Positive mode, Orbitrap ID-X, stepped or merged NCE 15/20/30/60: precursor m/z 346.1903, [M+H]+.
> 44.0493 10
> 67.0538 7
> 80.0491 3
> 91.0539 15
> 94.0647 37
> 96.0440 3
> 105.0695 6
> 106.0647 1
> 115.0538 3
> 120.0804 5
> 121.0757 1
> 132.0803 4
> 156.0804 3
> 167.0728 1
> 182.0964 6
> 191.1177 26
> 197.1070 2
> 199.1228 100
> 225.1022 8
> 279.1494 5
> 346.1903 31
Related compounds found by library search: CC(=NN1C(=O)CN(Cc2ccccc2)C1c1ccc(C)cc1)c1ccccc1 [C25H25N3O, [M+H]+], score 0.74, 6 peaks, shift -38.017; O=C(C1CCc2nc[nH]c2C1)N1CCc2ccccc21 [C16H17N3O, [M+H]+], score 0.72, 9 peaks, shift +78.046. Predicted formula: C22H23N3O. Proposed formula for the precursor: C22H24N3O+. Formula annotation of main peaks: 199.1228 C13H15N2+; 191.1177 C11H15N2O+; 94.0647 C6H8N+. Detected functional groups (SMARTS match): urea; benzene ring. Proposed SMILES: Cc1ccc(NC(=O)N2CCn3cccc3C2c2ccccc2)cc1C.
